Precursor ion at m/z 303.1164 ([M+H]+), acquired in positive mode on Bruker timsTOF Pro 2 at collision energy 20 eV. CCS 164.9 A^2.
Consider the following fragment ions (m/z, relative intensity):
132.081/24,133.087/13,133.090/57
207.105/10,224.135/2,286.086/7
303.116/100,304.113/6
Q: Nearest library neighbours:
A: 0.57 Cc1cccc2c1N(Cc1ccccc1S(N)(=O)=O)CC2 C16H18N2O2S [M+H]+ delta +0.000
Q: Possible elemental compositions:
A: C16H18N2O2S (+0.7 ppm), C13H19FN2O3S (-3.0 ppm), C12H18N2O7 (-7.5 ppm); 49 CHNOPSFCl formulas within 10 ppm
Q: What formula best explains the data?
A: C16H18N2O2S
Q: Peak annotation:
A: 207.105 C15H13N+; 133.087 C9H11N+; 132.081 C9H10N+
Q: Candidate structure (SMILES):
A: c1ccc(S(N)(=O)=O)c(CN2CCc3ccc(C)cc32)c1
